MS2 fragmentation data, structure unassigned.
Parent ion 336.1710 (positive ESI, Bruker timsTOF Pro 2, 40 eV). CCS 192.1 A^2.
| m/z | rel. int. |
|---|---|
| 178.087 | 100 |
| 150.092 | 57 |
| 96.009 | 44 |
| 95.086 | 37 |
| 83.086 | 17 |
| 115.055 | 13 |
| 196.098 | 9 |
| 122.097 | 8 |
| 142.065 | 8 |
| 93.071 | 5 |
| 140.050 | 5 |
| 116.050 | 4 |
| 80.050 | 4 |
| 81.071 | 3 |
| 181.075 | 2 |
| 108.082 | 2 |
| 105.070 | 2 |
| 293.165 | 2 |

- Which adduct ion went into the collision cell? [M+H]+
- Formula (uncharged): C20H21N3O2
- In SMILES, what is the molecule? N#Cc1cccc(C2(NC(=O)c3coc(C4CCCCC4)n3)CC2)c1
